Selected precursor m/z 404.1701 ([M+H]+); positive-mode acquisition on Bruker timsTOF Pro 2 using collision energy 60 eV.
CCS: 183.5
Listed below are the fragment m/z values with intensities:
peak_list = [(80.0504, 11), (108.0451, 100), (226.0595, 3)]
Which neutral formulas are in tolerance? C20H20F3N5O (+2.1 ppm), C14H31ClFN5OS2 (-3.6 ppm), C13H30ClN5O5S (-6.9 ppm), C11H30N7O3PS2 (+9.7 ppm); 111 CHNOPSFCl formulas within 10 ppm. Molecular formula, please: C20H20F3N5O. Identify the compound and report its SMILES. Cn1cccc1C(=O)N1CCCN(c2nc(C(F)(F)F)nc3ccccc23)CC1.
